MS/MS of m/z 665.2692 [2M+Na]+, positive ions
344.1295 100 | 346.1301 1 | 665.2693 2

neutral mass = 321.1399
formula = C17H23NO3S
precursor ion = C34H46N2NaO6S2+
fragments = 344.1295 C17H23NNaO3S+
instrument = Bruker timsTOF Pro 2
collision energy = 20 eV
ccs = 255.2
